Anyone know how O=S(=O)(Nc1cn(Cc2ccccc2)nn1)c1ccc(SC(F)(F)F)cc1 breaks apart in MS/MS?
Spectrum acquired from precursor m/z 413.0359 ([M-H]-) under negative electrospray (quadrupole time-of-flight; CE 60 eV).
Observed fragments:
(100.968,100%)
(108.004,6%)
(123.999,20%)
(177.000,20%)
(192.993,6%)
CCS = 190.3
